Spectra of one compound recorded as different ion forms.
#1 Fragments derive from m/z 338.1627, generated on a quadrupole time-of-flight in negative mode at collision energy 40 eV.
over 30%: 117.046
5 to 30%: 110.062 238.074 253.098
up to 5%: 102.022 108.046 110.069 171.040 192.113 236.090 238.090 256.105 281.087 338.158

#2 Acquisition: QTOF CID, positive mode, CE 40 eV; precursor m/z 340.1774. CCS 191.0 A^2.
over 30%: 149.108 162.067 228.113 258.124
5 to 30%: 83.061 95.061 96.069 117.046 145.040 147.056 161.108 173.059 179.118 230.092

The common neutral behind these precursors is 339.1700 from 338.1627 as [M-H]-, 339.1701 from 340.1774 as [M+H]+.
{"formula": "C18H21N5O2", "fragments": "from the [M-H]- precursor, 238.074 C12H8N5O-; 117.046 C7H5N2-; 110.062 C6H8NO-", "smiles": "Cn1ccnc1C(NC(=O)c1ccc2nccn2c1)C1CCOCC1"}
